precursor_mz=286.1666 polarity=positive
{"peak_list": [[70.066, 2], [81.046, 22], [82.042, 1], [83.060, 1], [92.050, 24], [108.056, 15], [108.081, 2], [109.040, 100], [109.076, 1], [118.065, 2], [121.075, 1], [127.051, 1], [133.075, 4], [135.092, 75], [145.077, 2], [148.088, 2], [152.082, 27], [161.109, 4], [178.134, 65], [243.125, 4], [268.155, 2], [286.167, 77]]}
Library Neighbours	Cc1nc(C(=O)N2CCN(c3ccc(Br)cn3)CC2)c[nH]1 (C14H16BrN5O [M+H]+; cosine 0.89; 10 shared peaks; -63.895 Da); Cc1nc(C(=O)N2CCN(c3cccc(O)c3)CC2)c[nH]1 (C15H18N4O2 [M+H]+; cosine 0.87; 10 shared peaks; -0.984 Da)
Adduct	[M+H]+
Candidate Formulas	C15H19N5O (+1.3 ppm), C15H27NS2 (+2.9 ppm), C12H25F2NO2S (+6.7 ppm), C9H21F2N5O3 (-6.7 ppm), C8H24N5O4P (+9.6 ppm); 15 CHNOPSFCl formulas within 10 ppm
Formula	C15H19N5O
Fragments	243.125 C13H15N4O+, 178.134 C10H16N3+, 152.082 C7H10N3O+, 135.092 C8H11N2+, 109.040 C5H5N2O+, 108.056 C5H6N3+, 92.050 C6H6N+, 81.046 C4H5N2+
Smiles	Cc1ccnc(N2CCN(C(=O)c3c[nH]c(C)n3)CC2)c1
Instrument	Bruker timsTOF Pro 2
Collision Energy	20/40/60 eV combined
Ccs	163.5
